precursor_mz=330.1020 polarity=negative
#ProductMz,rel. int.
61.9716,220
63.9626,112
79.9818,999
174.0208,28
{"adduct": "[M-H]-", "formula": "C14H21NO6S", "precursor_ion": "C14H20NO6S-", "fragments": "79.9818 H2NO2S-, 63.9626 O2S-, 61.9716 NOS-", "smiles": "Cc1cc(S(=O)(=O)NCC(C(=O)O)C2CCOCC2)c(C)o1", "instrument": "Bruker timsTOF Pro 2", "collision_energy": "60 eV", "ccs": "177.6"}
